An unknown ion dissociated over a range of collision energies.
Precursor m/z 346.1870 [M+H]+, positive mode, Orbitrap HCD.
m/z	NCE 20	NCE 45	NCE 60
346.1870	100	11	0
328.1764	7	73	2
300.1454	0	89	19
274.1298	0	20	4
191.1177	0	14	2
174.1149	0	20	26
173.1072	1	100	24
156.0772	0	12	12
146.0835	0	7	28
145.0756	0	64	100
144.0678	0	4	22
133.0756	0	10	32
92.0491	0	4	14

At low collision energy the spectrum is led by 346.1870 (C17H24N5O3+); at high energy, 145.0756 (C9H9N2+) takes over.
1. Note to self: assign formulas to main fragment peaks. 328.1764 C17H22N5O2+, 300.1454 C15H18N5O2+, 274.1298 C13H16N5O2+, 191.1177 C11H15N2O+, 174.1149 C11H14N2+, 173.1072 C11H13N2+, 146.0835 C9H10N2+, 145.0756 C9H9N2+
2. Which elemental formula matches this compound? C17H23N5O3
3. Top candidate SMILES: COc1cc(OC)nc(NCc2ccnc(N3CCCC(O)C3)c2)n1
